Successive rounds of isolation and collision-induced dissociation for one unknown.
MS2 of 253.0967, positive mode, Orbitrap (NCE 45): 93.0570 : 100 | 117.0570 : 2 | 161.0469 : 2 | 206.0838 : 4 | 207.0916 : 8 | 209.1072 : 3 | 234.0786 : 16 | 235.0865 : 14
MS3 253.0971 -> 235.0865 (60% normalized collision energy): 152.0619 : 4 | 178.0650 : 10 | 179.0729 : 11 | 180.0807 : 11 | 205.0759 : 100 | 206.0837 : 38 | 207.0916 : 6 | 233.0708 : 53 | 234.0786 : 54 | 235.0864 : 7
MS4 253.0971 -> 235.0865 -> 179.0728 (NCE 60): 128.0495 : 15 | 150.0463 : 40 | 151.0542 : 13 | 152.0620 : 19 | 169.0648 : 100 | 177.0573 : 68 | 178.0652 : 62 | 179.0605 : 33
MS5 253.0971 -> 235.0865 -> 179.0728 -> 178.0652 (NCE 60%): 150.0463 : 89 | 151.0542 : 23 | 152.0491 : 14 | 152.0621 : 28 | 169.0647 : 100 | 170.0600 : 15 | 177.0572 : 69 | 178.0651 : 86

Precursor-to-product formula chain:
C15H13N2O2+ -(H2O)-> C15H11N2O+
{"adduct": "[M+H]+", "formula": "C15H12N2O2", "smiles": "O=C(O)c1cc2ccccc2n1Cc1ccncc1"}
